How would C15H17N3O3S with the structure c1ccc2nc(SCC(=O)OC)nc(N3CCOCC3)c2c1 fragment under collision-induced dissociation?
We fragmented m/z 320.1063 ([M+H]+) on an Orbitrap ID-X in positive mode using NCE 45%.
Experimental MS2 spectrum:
117.0572:3 170.0711:3[C10H8N3+] 175.0323:31[C9H7N2S+] 214.0974:4[C12H12N3O+] 232.1079:23 260.0848:100[C13H14N3OS+] 288.0800:34[C14H14N3O2S+] 320.1062:10[C15H18N3O3S+]
